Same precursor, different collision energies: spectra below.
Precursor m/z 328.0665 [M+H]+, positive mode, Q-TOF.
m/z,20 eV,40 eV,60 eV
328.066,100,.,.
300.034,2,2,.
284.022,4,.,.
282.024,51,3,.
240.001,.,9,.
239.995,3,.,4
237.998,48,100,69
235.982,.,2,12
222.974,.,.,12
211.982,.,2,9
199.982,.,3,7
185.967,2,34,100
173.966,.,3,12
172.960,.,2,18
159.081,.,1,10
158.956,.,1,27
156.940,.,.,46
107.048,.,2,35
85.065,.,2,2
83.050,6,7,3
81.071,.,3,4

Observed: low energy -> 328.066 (C13H19BrN3O2+) base peak; high energy -> 185.967 (C5H5BrN3+) base peak.
What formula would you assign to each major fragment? 282.024 C11H13BrN3O+; 237.998 C9H9BrN3+; 235.982 C9H7BrN3+; 185.967 C5H5BrN3+; 173.966 C4H5BrN3+; 158.956 C4H4BrN2+; 156.940 C4H2BrN2+; 107.048 C7H7O+. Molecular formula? C13H18BrN3O2. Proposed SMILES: CCOC(=O)CC1CCN(c2ncc(Br)cn2)CC1. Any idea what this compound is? ethyl 2-[1-(5-bromopyrimidin-2-yl)piperidin-4-yl]acetate.
